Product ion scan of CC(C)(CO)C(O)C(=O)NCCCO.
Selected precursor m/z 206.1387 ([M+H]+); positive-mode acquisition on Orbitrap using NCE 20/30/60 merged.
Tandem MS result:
56.0128 19 C2H2NO+
58.0649 31 C3H8N+
74.0235 17 C2H4NO2+
76.0755 100 C3H10NO+
102.0548 24 C4H8NO2+
170.1175 17 C9H16NO2+
188.1279 33 C9H18NO3+
206.1384 55 C9H20NO4+
